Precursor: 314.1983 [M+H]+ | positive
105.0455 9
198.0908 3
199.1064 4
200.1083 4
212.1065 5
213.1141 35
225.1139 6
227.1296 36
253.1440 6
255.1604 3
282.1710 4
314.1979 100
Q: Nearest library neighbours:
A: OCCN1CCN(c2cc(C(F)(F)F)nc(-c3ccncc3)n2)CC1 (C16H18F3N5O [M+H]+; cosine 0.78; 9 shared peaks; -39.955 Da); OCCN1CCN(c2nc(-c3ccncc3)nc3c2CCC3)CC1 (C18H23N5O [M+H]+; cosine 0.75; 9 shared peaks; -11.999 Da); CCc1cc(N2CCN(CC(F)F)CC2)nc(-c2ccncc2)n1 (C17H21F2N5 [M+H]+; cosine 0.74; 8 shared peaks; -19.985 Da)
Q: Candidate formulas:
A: C17H23N5O (+2.4 ppm), C16H28ClN3O (-3.4 ppm), C12H29FN3O3P (-6.5 ppm); 16 CHNOPSFCl formulas within 10 ppm
Q: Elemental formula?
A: C17H23N5O
Q: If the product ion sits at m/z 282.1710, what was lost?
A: CH4O
Q: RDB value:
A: 9
Q: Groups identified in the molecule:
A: alcohol, tertiary amine, pyridine, piperazine, pyrimidine
Q: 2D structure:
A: CCc1cc(N2CCN(CCO)CC2)nc(-c2ccncc2)n1
Q: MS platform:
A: Bruker timsTOF Pro 2
Q: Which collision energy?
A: stepped 20/40/60 eV
Q: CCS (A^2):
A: 187.6
